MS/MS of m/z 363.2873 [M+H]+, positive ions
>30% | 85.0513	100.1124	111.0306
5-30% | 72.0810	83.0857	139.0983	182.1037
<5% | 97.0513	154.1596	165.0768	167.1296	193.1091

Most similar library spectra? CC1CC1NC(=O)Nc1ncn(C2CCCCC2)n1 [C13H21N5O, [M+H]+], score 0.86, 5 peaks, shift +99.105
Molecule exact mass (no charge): 362.2794
Composition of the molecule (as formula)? C19H34N6O
Key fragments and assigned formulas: 111.0306 C3H3N4O+; 100.1124 C6H14N+; 85.0513 C2H5N4+
Index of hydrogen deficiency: 6
SMILES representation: CC1CCCN(C(C)(C)CNC(=O)Nc2ncn(C3CCCCC3)n2)C1
Instrument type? Bruker timsTOF Pro 2
Collision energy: 60 eV
Collision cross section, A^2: 199.5
